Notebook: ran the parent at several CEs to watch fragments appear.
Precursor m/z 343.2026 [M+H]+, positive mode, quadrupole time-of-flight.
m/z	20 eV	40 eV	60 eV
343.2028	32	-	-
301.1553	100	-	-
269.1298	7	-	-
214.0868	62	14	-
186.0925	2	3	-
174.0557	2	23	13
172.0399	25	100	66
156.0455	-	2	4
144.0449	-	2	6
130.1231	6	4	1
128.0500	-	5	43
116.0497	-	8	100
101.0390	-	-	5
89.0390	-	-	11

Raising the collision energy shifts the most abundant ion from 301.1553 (C17H21N2O3+) to 116.0497 (C8H6N+).
FORMULA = C20H26N2O3
SMILES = CCCOc1nc2ccccc2cc1C(=O)N1CCCC(COC)C1
NAME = 3-[3-(methoxymethyl)piperidine-1-carbonyl]-2-propoxyquinoline
